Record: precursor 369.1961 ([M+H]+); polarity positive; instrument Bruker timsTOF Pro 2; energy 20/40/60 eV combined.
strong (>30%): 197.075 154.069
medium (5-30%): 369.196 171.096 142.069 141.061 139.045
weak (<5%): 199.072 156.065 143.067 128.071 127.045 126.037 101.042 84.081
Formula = C17H28N4O3S
Smiles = CCOC(=O)N1CCC(NC(=O)NCCc2nc(CC)c(C)s2)CC1
Name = ethyl 4-({[2-(4-ethyl-5-methyl-1,3-thiazol-2-yl)ethyl]carbamoyl}amino)piperidine-1-carboxylate
